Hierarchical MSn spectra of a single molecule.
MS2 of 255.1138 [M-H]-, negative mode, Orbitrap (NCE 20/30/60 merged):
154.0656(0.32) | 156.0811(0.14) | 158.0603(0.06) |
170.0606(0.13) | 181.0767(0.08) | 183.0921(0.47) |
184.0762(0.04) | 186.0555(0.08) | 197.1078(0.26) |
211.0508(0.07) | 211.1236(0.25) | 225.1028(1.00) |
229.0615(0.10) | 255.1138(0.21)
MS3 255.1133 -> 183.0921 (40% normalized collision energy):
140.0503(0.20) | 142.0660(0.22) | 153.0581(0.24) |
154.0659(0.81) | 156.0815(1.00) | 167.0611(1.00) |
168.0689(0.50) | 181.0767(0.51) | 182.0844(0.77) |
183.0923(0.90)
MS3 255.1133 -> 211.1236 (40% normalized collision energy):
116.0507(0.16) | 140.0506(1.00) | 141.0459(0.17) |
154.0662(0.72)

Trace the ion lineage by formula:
C15H15N2O2- -(C3H4O2)-> C12H11N2-
C15H15N2O2- -(CO2)-> C14H15N2-
formula	C15H16N2O2
smiles	c1ccc2c(C(=O)O)c3c(nc2c1)CCN(CC)C3
